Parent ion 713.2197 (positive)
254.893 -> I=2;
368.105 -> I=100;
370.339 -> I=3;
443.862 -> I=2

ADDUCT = [2M+Na]+
FORMULA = C17H19N3O3S
RDBE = 10
INSTRUMENT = Bruker timsTOF Pro 2
COLLISION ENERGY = 20 eV
CCS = 259.8
